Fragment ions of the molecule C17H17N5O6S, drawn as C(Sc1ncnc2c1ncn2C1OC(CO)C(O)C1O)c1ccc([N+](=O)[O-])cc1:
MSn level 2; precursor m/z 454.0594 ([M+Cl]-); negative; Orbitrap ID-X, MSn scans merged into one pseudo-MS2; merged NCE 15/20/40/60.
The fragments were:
117.021	11
122.990	7
150.000	100
222.054	4
223.062	5
252.052	4
253.060	15
286.039	89
454.057	13
